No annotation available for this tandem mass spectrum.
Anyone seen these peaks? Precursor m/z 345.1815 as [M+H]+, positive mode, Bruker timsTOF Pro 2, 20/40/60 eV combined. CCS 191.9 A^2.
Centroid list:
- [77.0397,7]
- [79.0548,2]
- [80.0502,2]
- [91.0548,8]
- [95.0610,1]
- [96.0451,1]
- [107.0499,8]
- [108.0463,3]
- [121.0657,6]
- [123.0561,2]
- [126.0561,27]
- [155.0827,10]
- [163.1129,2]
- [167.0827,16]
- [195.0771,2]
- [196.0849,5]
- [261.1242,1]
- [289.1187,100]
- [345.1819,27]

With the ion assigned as [M+H]+, the free molecule has mass 345.1815 - 1.0073 = 344.1742.
Candidate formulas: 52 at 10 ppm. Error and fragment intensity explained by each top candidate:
C19H24N2O4 +1.8 ppm, 99%
C14H25ClN6O2 +4.3 ppm, 100%
C13H25N6O3P +4.8 ppm, 100%
C12H21FN8O3 +6.3 ppm, 100%
C9H26Cl2N10 +6.8 ppm, 75%
Fragment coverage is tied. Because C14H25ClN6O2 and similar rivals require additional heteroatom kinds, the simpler C19H24N2O4 is chosen (+1.8 ppm; RDBE 9).
Consistent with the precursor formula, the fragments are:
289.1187 C15H17N2O4+, loss of C4H8
196.0849 C9H12N2O3+, loss of C10H13O
167.0827 C8H11N2O2+, loss of C11H14O2
155.0827 C7H11N2O2+, loss of C12H14O2
126.0561 C6H8NO2+, loss of C13H17NO2
121.0657 C8H9O+, loss of C11H16N2O3
107.0499 C7H7O+, loss of C12H18N2O3
91.0548 C7H7+, loss of C12H18N2O4; benzyl/tropylium
77.0397 C6H5+, loss of C13H20N2O4; phenyl
Proposed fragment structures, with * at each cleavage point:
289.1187 *c1ccccc1OCC(=O)N1CC(c2cc(CO)on2)C1
196.0849 *CC(=O)N1CC(c2cc(CO)on2)C1
155.0827 *N1CC(c2cc(CO)on2)C1
121.0657 *Oc1ccccc1C(*)C
Verdict: 2-[2-(butan-2-yl)phenoxy]-1-{3-[5-(hydroxymethyl)-1,2-oxazol-3-yl]azetidin-1-yl}ethan-1-one, formula C19H24N2O4, SMILES CCC(C)c1ccccc1OCC(=O)N1CC(c2cc(CO)on2)C1.
